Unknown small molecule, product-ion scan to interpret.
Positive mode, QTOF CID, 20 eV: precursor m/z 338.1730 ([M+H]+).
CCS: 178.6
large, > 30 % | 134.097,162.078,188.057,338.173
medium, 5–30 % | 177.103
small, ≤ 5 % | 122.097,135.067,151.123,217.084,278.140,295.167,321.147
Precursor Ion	C17H20N7O+
Fragments	321.147 C17H17N6O+; 188.057 C8H6N5O+; 177.103 C10H13N2O+; 162.078 C7H8N5+; 134.097 C9H12N+
Formula	C17H19N7O
Smiles	CN(C)c1cccc(CNC(=O)Nc2cnn(-c3ncccn3)c2)c1
